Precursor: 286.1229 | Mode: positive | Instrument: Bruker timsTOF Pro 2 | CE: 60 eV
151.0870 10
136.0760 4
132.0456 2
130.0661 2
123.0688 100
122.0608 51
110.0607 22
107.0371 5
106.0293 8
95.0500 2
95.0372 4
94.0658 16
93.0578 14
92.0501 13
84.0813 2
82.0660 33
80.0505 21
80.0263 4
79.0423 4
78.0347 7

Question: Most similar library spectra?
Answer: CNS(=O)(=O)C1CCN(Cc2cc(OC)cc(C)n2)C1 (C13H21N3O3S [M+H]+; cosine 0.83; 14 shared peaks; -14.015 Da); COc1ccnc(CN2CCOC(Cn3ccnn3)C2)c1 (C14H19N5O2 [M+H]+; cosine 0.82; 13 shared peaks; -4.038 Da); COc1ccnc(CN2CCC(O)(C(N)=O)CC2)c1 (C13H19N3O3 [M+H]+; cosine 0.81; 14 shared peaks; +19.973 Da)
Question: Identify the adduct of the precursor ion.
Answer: [M+H]+
Question: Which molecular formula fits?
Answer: C12H19N3O3S
Question: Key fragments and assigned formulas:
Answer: 123.0688 C7H9NO+; 122.0608 C7H8NO+; 82.0660 C5H8N+
Question: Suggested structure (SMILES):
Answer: C1(S(=O)(=O)NC)CCN(Cc2cc(OC)ccn2)C1
